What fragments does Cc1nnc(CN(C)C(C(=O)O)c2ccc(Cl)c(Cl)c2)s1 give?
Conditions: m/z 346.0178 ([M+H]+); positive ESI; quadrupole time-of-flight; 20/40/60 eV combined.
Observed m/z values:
tall (> 30 %) | 246.0094; 110.9999 [C6H4Cl+]; 202.9668 [C8H5Cl2O2+]; 174.9719 [C7H5Cl2O+]; 146.9769 [C6H5Cl2+]
medium (5–30 %) | 167.9977
